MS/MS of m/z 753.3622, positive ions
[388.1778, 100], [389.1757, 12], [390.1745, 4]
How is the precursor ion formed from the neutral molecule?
[2M+Na]+
If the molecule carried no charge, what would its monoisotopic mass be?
365.1870
Molecular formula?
C19H28ClN3O2
Instrument:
Bruker timsTOF Pro 2
Collision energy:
20/40/60 eV combined
CCS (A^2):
278.8
